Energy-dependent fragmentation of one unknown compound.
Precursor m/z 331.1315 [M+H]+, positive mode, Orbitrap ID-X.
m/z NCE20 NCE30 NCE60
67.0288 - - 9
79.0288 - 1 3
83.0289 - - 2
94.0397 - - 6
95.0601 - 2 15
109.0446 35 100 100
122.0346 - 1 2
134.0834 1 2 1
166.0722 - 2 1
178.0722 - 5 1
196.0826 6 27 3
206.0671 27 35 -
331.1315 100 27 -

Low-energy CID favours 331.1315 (C15H16FN6O2+), whereas high-energy CID favours 109.0446 (C7H6F+).
Formula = C15H15FN6O2
Smiles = CCn1nnc2c(=O)n(CC(=O)NCc3ccc(F)cc3)cnc21
